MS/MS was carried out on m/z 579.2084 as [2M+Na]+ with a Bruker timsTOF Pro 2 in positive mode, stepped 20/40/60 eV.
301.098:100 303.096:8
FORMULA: C14H18N2O2S
FRAGMENTS: 301.098 C14H18N2NaO2S+
